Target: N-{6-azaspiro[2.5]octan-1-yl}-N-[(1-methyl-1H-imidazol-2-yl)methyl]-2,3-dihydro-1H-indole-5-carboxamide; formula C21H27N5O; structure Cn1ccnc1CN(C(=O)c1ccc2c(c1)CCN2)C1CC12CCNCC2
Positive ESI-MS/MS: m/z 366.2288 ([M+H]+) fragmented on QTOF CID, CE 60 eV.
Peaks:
78.0345:43[C5H4N+] 89.0375:31[C7H5+] 91.0550:96[C7H7+] 117.0570:259[C8H7N+] 118.0650:816[C8H8N+] 146.0606:999[C9H8NO+]
Ion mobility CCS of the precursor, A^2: 191.4
